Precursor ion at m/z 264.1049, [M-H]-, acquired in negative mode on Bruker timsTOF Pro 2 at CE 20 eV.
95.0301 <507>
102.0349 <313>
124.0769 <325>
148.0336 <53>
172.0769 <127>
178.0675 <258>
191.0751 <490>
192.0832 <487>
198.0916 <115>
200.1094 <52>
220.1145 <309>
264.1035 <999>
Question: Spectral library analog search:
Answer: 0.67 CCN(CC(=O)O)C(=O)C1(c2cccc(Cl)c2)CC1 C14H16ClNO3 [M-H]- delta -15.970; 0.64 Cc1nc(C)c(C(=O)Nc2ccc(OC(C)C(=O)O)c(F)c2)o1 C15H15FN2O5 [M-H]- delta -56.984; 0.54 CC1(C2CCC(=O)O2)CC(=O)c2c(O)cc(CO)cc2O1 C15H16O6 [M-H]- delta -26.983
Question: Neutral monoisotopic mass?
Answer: 265.1114
Question: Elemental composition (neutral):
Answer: C14H16FNO3
Question: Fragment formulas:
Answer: 220.1145 C13H15FNO-; 192.0832 C11H11FNO-; 191.0751 C11H10FNO-; 124.0769 C7H10NO-; 95.0301 C6H4F-
Question: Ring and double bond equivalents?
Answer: 7
Question: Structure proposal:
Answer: CCN(CC(=O)O)C(=O)C1(c2ccccc2F)CC1
